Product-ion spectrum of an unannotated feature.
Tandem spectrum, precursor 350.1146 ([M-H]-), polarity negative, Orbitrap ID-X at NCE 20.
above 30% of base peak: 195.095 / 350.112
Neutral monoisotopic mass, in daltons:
351.1217
What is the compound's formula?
C17H19F2N3OS
Resolved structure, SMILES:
Cc1nc(NC2CCCCC2)sc1C(=O)Nc1ccc(F)cc1F
